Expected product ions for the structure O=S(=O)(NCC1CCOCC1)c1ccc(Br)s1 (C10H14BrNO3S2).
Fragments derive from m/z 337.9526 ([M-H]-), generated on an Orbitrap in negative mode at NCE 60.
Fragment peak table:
64.9698	3
78.9184	53
79.9721	2
80.9800	100
94.9830	18
160.9060	5
